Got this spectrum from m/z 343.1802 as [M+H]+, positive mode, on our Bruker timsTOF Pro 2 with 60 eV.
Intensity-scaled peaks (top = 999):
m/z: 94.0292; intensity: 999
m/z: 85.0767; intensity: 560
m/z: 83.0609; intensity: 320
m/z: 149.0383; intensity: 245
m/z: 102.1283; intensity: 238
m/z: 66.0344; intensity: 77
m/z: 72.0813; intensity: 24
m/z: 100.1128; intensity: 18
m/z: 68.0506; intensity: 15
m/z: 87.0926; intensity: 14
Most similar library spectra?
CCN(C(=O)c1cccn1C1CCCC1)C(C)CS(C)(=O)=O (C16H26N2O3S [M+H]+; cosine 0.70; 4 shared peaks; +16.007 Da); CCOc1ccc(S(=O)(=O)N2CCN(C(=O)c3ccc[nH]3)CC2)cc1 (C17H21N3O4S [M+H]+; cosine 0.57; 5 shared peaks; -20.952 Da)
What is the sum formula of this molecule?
C15H26N4O3S
What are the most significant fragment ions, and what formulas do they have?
94.0292 C5H4NO+, 85.0767 C4H9N2+, 83.0609 C4H7N2+
Best-matching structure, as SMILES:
CCCN(CCC)S(=O)(=O)N1CCN(C(=O)c2ccc[nH]2)CC1
